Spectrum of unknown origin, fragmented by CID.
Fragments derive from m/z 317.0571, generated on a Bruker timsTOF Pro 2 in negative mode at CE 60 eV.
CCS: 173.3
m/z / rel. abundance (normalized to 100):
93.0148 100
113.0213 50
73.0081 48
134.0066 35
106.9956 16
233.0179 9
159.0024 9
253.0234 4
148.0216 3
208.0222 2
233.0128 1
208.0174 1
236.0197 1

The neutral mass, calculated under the [M-H]- assumption, is 317.0571 + 1.0073 = 318.0644 Da.
Mass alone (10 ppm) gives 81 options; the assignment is C16H12F2N2OS, error +1.7 ppm, RDBE 11.
Major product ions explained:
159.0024 C8H3N2S-, loss of C8H8F2O
134.0066 C7H4NS-, loss of C9H7F2NO
113.0213 C6H3F2-, loss of C10H8N2OS
93.0148 C6H2F-, loss of C10H9FN2OS
73.0081 C6H-, loss of C10H10F2N2OS
Bond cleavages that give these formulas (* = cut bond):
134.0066 *c1ccc2ncsc2c1
113.0213 *c1cccc(F)c1F
Best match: CC(NC(=O)c1ccc2ncsc2c1)c1cccc(F)c1F [C16H12F2N2OS]
